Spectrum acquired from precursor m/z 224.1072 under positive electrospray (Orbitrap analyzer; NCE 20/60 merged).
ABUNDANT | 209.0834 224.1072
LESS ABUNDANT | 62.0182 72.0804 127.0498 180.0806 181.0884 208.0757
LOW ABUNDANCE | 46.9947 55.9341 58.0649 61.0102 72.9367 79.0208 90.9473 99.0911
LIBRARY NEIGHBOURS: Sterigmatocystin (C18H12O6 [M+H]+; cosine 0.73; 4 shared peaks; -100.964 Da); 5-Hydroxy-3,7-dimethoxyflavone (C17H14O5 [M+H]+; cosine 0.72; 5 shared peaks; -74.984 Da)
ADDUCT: [M+H-H2O]+
FORMULA: C15H15NO2
RDBE: 9
SMILES: Cc1cccc(Nc2ccccc2C(=O)O)c1C
NAME: mefenamic acid
